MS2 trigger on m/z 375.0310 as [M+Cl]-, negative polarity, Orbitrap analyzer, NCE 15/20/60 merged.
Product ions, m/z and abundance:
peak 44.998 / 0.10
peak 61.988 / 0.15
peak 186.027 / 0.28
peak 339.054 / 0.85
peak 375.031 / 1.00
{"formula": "C14H11F3N4OS", "rdbe": "10", "groups": "amide; pyridine; thiophene; trifluoromethyl", "smiles": "O=C(Cc1ccsc1)NCc1nnc2cc(C(F)(F)F)ccn12"}
